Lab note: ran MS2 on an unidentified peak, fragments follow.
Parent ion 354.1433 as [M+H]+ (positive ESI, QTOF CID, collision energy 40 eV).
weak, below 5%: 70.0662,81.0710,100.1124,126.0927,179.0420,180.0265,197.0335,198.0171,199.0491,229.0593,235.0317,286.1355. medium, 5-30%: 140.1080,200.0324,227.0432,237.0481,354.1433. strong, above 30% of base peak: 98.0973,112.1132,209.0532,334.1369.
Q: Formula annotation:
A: C17H18F3N3O2
Q: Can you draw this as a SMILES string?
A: CC1CCCN(C(=O)Cn2cnc3c(C(F)(F)F)cccc3c2=O)C1
